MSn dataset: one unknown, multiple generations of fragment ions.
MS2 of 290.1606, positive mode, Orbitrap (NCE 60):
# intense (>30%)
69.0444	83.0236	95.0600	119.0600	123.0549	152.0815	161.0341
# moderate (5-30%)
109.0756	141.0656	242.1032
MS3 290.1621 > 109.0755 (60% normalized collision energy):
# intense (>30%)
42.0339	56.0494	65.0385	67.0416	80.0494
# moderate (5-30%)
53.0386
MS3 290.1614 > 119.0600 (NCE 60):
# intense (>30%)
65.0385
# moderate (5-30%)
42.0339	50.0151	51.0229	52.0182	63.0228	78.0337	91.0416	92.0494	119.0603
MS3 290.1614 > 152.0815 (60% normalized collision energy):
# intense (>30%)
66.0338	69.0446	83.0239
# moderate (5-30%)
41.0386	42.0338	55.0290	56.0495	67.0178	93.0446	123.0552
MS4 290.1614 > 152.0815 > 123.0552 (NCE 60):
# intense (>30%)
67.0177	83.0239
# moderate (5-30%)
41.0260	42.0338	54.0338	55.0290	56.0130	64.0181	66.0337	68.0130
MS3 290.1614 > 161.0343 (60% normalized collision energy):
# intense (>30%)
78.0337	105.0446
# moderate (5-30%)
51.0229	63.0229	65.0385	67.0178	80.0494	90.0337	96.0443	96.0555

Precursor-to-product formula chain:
C14H20N5O2+ -(C8H11N3O2)-> C6H9N2+
C14H20N5O2+ -(C7H13N3O2)-> C7H7N2+
C14H20N5O2+ -(C7H10N2O)-> C7H10N3O+ -(CH3N)-> C6H7N2O+
Q: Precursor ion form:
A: [M+H]+
Q: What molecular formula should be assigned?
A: C14H19N5O2
Q: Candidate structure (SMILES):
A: C1N(c2nc(C)cc(OC)n2)CC1(OC)c1ccnn1C
